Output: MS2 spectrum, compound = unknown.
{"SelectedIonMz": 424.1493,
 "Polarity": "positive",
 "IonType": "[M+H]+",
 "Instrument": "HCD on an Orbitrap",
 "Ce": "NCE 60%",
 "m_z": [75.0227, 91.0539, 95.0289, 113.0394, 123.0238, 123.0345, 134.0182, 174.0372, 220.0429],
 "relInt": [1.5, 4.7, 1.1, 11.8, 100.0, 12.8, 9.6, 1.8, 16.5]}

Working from [M+H]+: M = 424.1493 - 1.0073 = 423.1420 Da.
Elemental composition C23H22FN3O2S (+0.8 ppm, RDBE 14), picked from 97 formulas within 5 ppm.
Sub-formulas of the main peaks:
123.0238 C7H4FO+, loss of C16H19N3OS
91.0539 C7H7+, loss of C16H16FN3O2S; benzyl/tropylium
Annotation: O=C(c1ccc(F)cc1)N1CCCN(C(=O)c2csc(Cc3ccccc3)n2)CC1, C23H22FN3O2S
